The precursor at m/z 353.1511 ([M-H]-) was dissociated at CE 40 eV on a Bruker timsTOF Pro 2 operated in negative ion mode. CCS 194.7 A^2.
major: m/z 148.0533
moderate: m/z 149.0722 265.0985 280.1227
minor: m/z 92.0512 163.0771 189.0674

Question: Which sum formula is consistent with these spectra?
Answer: C20H22N2O4
Question: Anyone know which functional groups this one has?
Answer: amide; methoxy; benzene ring
Question: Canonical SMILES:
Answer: C=CCc1cc(OC)ccc1OCC(=O)Nc1cccc(C(=O)NC)c1
